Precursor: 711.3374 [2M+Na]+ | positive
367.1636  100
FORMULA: C19H24N2O4
PRECURSOR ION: C38H48N4NaO8+
FRAGMENTS: 367.1636 C19H24N2NaO4+
INSTRUMENT: Bruker timsTOF Pro 2
COLLISION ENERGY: 60 eV
CCS: 261.6
